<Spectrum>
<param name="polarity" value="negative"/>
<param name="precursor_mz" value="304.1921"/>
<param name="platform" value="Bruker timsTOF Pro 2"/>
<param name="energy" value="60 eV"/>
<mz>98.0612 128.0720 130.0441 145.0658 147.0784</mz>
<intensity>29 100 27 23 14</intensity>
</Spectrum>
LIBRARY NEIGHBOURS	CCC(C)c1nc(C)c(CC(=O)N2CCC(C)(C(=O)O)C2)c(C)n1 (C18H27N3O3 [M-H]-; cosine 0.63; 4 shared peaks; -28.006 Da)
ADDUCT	[M-H]-
CANDIDATE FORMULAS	C18H27NO3 (+0.9 ppm), C13H28ClN5O (+3.7 ppm), C11H24FN7O2 (+6.0 ppm), C16H26F3NO (+8.9 ppm); 10 CHNOPSFCl formulas within 10 ppm
FORMULA	C18H27NO3
FRAGMENTS	145.0658 C10H9O-, 128.0720 C6H10NO2-, 98.0612 C5H8NO-
SMILES	CC(O)C(C)(CNC(=O)C1CCOCC1)Cc1ccccc1
